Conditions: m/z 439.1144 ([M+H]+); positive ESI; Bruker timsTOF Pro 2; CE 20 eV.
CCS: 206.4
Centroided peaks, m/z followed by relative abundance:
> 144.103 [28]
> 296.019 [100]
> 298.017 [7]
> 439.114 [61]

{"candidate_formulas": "C20H20F2N2O5S (+2.3 ppm), C14H29Cl2N2O7P (-4.2 ppm), C11H28ClN6O4PS2 (+7.2 ppm); 301 CHNOPSFCl formulas within 10 ppm", "formula": "C20H20F2N2O5S", "rdbe": "11", "smiles": "COC(=O)C1CCN(C(=O)c2ccc(NS(=O)(=O)c3ccc(F)c(F)c3)cc2)CC1", "name": "methyl 1-[4-(3,4-difluorobenzenesulfonamido)benzoyl]piperidine-4-carboxylate"}
